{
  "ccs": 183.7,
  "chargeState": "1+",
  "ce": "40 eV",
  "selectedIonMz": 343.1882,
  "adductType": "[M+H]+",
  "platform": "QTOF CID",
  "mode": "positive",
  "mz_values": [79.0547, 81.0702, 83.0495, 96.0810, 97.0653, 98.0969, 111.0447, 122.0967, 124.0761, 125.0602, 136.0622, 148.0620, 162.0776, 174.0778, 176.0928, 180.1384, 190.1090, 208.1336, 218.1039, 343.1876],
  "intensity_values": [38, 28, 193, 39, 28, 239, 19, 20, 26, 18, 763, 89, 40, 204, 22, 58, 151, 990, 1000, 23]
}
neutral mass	342.1804
precursor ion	C17H23N6O2+
fragments	218.1039 C10H12N5O+; 208.1336 C12H18NO2+; 190.1090 C9H12N5+; 174.0778 C8H8N5+; 148.0620 C6H6N5+; 136.0622 C5H6N5+; 98.0969 C6H12N+; 83.0495 C5H7O+
diagnostic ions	136.0622 = protonated adenine
formula	C17H22N6O2
rdbe	10
groups	amide, aniline nitrogen, imidazole, pyrimidine
smiles	C1CC1N(C(=O)C1CCC(Cn2cnc3c(N)ncnc32)O1)C1CC1
